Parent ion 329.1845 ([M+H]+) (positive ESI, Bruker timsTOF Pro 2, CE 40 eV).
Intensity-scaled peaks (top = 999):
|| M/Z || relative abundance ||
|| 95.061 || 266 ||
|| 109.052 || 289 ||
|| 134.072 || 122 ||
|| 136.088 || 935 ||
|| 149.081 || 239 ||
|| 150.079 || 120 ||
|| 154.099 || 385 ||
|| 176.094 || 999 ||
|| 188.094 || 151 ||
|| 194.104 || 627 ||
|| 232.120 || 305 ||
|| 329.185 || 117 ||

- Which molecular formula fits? C15H20N8O
- Deduced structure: Cc1cc(N2CCOC(Cn3nc(C)nc3C)C2)n2ncnc2n1
